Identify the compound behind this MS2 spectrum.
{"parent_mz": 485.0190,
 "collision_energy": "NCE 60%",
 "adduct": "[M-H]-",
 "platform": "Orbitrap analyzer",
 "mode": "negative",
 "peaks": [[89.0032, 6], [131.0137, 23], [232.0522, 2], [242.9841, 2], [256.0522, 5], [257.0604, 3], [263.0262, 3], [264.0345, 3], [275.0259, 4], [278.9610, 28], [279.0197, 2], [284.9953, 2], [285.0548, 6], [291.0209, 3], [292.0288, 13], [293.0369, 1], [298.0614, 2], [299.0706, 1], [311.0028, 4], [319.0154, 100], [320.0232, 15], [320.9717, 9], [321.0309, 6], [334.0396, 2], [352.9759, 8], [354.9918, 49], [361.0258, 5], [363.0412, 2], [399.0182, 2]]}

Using [M-H]-, the arithmetic 485.0190 + 1.0073 gives 486.0263 Da for M.
272 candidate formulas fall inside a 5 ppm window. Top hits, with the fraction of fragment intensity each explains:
C18H11ClN8O5S +0.2 ppm, 100%
C21H12FN2O9P -0.3 ppm, 100%
C17H11N8O6PS +0.6 ppm, 100%
C24H16Cl2O7 -2.1 ppm, 100%
Fragment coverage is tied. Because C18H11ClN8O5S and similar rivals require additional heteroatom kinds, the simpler C24H16Cl2O7 is chosen (-2.1 ppm; RDBE 16).
With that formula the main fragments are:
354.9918 C19H9Cl2O3-, loss of C5H6O4
352.9759 C19H7Cl2O3-, loss of C5H8O4
320.9717 C15H7Cl2O4-, loss of C9H8O3
278.9610 C13H5Cl2O3-, loss of C11H10O4
131.0137 C8H3O2-, loss of C16H12Cl2O5
89.0032 C6HO-, loss of C18H14Cl2O6
Product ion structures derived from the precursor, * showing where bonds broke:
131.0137 *C(*)c1ccccc1C(=O)O
Result: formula C24H16Cl2O7, SMILES CC(=O)Oc1cc2c(cc1Cl)C(c1ccccc1C(=O)O)c1cc(Cl)c(OC(C)=O)cc1O2
Chemical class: 1-benzopyrans
